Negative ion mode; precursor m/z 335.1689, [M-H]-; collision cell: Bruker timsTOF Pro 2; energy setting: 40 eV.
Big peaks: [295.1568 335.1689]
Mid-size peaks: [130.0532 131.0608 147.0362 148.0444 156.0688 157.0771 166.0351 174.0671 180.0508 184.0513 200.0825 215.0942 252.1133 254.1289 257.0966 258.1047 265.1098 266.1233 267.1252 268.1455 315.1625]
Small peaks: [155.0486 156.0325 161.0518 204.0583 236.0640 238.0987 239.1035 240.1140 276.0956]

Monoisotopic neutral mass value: 336.1762
Precursor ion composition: C17H21F2N4O-
Label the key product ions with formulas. 315.1625 C17H20FN4O-, 295.1568 C17H19N4O-, 268.1455 C16H18N3O-, 267.1252 C15H15N4O-, 258.1047 C14H13FN3O-
What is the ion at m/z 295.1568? C17H19N4O-
Which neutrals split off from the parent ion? FH (hydrogen fluoride) to 315.1625
Composition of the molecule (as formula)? C17H22F2N4O
Unsaturation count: 8
List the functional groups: amide; secondary amine; benzene ring; piperidine; imidazole
Canonical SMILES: CCNCC1CCN(C(=O)c2cccc3[nH]c(C(F)F)nc23)CC1
What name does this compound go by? ({1-[2-(difluoromethyl)-1H-1,3-benzodiazole-4-carbonyl]piperidin-4-yl}methyl)(ethyl)amine
